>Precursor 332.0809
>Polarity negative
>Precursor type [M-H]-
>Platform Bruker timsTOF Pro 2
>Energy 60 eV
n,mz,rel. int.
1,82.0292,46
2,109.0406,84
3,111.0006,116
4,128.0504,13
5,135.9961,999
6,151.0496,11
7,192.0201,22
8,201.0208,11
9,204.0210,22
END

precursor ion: C16H15ClN3O3-
fragments: 111.0006 C6H4Cl-; 109.0406 C5H5N2O-; 82.0292 C4H4NO-
formula: C16H16ClN3O3
smiles: Cc1nc(CNC(=O)C2CCC(=O)N2)oc1-c1ccc(Cl)cc1
